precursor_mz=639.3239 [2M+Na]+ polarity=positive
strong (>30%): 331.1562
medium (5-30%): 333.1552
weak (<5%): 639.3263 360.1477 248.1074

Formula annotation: C15H24N4OS. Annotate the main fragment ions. 331.1562 C15H24N4NaOS+. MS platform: Bruker timsTOF Pro 2. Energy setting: 20/40/60 eV combined. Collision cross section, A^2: 256.0.
